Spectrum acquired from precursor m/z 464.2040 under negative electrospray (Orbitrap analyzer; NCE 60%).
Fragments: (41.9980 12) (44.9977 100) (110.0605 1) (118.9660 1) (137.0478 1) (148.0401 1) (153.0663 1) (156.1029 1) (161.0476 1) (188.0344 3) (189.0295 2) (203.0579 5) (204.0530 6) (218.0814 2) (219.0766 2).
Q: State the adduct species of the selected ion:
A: [M+HCOO]-
Q: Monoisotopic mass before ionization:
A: 419.2056
Q: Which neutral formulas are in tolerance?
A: C12H31FN7O6P (+0.1 ppm), C21H29N3O6 (+0.4 ppm), C22H27F6N (+2.5 ppm), C15H30F4N5O2P (-3.6 ppm), C11H30FN9O5S (-4.0 ppm); 50 CHNOPSFCl formulas within 5 ppm
Q: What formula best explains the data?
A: C21H29N3O6
Q: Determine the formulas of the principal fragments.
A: 44.9977 CHO2-; 41.9980 CNO-
Q: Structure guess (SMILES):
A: CCOC(=O)C1CCN(C(=O)NC2CC(=O)N(c3ccc(OC)c(OC)c3)C2)CC1
